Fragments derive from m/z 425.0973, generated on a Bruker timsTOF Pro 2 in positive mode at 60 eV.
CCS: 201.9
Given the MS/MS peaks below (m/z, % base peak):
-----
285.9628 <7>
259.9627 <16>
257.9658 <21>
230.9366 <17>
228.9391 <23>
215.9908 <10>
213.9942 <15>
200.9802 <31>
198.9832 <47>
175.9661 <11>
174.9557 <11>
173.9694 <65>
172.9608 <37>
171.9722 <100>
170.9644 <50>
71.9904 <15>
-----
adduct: [M+H]+
candidate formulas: C19H22Cl2N4OS (+2.1 ppm), C9H23Cl2FN10S2 (-2.2 ppm), C14H22ClFN6O2S2 (-4.2 ppm), C20H20ClF2N2O2P (-4.4 ppm); 276 CHNOPSFCl formulas within 10 ppm
formula: C19H22Cl2N4OS
smiles: C1CCCCC1n1c(SCC(=O)NC2CC2)nnc1-c1ccc(Cl)cc1Cl
